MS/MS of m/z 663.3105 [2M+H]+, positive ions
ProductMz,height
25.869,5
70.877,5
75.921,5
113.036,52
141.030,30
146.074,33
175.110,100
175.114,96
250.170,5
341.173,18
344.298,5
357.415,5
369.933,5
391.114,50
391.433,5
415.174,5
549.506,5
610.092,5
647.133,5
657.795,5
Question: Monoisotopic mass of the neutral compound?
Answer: 331.1532
Question: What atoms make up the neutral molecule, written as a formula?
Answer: C17H21N3O4
Question: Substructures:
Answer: amide, methoxy, benzene ring, pyrrolidine
Question: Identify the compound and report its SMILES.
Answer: COc1cccc(C2CC(C)CN2C(=O)Cn2nc(C)oc2=O)c1
Question: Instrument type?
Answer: Bruker timsTOF Pro 2
Question: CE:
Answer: 60 eV
Question: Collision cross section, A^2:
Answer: 241.3
